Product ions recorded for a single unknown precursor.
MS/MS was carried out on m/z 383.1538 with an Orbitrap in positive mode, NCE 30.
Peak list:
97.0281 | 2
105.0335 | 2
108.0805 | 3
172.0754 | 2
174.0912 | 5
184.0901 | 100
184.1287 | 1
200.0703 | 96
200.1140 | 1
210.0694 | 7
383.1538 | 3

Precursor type [M+H]+; M(neutral) = 383.1538 - 1.0073 = 382.1465 Da.
60 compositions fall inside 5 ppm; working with C20H22N4O2S (+0.5 ppm; RDBE 12).
Fragments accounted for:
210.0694 C9H12N3OS+, loss of C11H11NO
200.0703 C12H10NO2+, loss of C8H13N3S
184.0901 C8H14N3S+, loss of C12H9NO2
174.0912 C11H12NO+, loss of C9H11N3OS
Fragment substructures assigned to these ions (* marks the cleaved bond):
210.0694 *C(=O)Nc1ncc(C2CCNCC2)s1
200.0703 *C(=O)Cc1nc(-c2ccccc2)oc1C
184.0901 *Nc1ncc(C2CCNCC2)s1
174.0912 *Cc1nc(-c2ccccc2)oc1C
Pretty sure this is Cc1oc(-c2ccccc2)nc1CC(=O)Nc1ncc(C2CCNCC2)s1 - formula checks out as C20H22N4O2S.
